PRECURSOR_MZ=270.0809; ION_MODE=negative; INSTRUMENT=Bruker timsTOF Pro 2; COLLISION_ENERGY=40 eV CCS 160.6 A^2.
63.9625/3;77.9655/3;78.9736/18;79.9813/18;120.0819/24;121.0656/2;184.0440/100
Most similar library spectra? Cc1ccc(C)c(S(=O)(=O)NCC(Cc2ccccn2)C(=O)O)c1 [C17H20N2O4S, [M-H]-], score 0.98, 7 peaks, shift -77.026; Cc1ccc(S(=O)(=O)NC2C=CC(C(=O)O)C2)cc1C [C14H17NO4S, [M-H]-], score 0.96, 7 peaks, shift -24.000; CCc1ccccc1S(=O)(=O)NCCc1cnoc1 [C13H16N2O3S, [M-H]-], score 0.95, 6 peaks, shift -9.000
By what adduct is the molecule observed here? [M-H]-
Neutral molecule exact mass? 271.0878
Which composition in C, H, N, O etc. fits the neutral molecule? C12H17NO4S
SMILES: Cc1ccc(C)c(S(=O)(=O)NCCCC(=O)O)c1
Identify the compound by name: 4-(2,5-dimethylbenzenesulfonamido)butanoic acid
